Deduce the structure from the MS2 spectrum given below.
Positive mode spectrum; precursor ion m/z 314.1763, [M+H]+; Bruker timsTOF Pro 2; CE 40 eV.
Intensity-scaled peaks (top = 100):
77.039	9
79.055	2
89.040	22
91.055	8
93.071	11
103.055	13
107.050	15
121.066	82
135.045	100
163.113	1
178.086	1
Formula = C19H23NO3
Groups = amide, alcohol, benzene ring
Smiles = CC(C)Oc1ccc(CCNC(=O)c2ccc(CO)cc2)cc1
Name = 4-(hydroxymethyl)-N-{2-[4-(propan-2-yloxy)phenyl]ethyl}benzamide
